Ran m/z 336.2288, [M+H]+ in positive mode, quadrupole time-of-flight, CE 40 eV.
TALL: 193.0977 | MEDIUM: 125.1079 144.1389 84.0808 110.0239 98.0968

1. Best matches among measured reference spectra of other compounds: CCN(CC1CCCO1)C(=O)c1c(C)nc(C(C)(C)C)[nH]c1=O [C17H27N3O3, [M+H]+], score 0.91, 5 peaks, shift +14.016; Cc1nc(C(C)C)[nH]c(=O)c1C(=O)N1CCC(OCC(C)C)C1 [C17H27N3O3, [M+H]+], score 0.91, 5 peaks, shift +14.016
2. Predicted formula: C18H29N3O3
3. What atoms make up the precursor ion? C18H30N3O3+
4. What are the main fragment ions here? 193.0977 C10H13N2O2+, 144.1389 C8H18NO+, 125.1079 C7H13N2+
5. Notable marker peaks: 84.0808 = tetrahydropyridinium (piperidine type)
6. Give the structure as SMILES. CCOCC1CCCN(C(=O)c2c(C)nc(C(C)(C)C)[nH]c2=O)C1
